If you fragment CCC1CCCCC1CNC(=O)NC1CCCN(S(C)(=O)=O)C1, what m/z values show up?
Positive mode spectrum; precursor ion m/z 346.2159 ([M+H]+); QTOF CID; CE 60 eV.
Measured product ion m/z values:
(84.080 m/z, 1.00)  (162.059 m/z, 0.24)  (108.012 m/z, 0.13)  (83.072 m/z, 0.08)  (82.065 m/z, 0.05)
